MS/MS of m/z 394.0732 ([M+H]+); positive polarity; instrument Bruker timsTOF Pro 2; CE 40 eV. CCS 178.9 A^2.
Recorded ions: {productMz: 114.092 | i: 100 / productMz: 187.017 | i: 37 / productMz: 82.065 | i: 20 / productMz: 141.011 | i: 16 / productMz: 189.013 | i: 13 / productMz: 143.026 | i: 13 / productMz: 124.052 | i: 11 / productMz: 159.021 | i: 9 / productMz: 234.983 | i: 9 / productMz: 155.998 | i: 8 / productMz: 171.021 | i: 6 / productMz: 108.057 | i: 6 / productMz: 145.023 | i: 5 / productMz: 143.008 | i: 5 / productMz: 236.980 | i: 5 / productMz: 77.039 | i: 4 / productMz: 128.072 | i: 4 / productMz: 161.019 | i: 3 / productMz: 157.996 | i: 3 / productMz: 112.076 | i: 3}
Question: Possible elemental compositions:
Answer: C15H13F5N3O2P (-1.6 ppm), C16H13ClF5N3O (-2.1 ppm), C15H20ClNO7S (+2.6 ppm), C17H11N7O3S (+3.9 ppm), C13H26Cl2NO4PS (-9.7 ppm); 180 CHNOPSFCl formulas within 10 ppm
Question: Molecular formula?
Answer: C15H20ClNO7S
Question: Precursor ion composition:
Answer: C15H21ClNO7S+
Question: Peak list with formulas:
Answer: 141.011 C7H6ClO+, 114.092 C6H12NO+, 82.065 C5H8N+
Question: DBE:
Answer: 6
Question: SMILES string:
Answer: O(C)c1cc(OC)c(S(=O)(=O)N2CCCC2(COC)C(=O)O)cc1Cl
